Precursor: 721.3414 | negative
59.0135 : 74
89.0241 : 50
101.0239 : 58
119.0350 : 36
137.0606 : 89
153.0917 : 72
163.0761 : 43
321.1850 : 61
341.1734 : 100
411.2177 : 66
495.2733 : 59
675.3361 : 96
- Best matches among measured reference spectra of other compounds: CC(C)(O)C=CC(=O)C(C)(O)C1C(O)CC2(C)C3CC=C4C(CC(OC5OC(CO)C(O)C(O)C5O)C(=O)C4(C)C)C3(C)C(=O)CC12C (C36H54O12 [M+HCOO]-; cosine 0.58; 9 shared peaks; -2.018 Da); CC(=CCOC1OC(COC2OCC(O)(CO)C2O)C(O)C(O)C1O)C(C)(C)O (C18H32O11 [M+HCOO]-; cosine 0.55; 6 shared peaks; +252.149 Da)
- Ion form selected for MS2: [M+HCOO]-
- Molecular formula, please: C36H52O12
- What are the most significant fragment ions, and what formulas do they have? 675.3361 C36H51O12-; 341.1734 C21H25O4-; 137.0606 C8H9O2-
- Compound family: Steroidal glycosides
- Which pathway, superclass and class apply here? Terpenoids > Triterpenoids > Cucurbitane triterpenoids
- Compound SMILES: C1C=C2C(C=C(OC3OC(CO)C(O)C(O)C3O)C(=O)C2(C)C)C2(C)C(=O)CC3(C)C(C(C)(O)C(=O)C=CC(C)(C)O)C(O)CC3(C)C12
- Compound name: Cucurbitacine I glucoside
- MS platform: Orbitrap ID-X
- Collision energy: 30% (normalized)
